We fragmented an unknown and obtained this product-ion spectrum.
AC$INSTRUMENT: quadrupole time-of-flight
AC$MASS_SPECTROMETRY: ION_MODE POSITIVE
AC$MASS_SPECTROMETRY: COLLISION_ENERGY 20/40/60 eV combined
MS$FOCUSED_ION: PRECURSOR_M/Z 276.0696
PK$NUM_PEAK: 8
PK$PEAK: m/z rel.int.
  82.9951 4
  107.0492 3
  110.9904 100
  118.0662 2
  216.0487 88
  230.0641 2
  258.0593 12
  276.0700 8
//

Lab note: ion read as [M+H]+, so M = 276.0696 - 1.0073 = 275.0623 Da.
Candidates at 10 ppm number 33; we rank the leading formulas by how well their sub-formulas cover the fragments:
C14H13NO3S +2.6 ppm, 99%
C9H14ClN5OS +5.7 ppm, 93%
C8H14N5O2PS +6.3 ppm, 93%
Second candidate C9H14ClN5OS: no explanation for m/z 230.0641. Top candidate C14H13NO3S: C13H12NOS+.
Formula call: C14H13NO3S | +2.6 ppm | RDBE 9
Proposed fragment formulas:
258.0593 C14H12NO2S+, loss of water (H2O)
216.0487 C12H10NOS+, loss of acetic acid (C2H4O2)
110.9904 C5H3OS+, loss of C9H11NO2
82.9951 C4H3S+, loss of C10H11NO3
Bond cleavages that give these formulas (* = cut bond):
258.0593 *C(=O)CCc1ccc(NC(=O)c2cccs2)cc1
216.0487 *Cc1ccc(NC(=O)c2cccs2)cc1
110.9904 *C(=O)c1cccs1
82.9951 *c1cccs1
Answer: C14H13NO3S, C(=O)(Nc1ccc(CCC(=O)O)cc1)c1cccs1
